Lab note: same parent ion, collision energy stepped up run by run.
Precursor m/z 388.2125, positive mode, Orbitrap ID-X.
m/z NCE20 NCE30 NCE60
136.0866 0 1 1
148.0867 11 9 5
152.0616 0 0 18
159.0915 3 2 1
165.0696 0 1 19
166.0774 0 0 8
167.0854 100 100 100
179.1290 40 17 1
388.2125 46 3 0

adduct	[M+H]+
formula	C23H25N5O
smiles	Cc1ccc(N2CC(N(C)C(=O)NC(c3ccccc3)c3ccccc3)C2)nn1
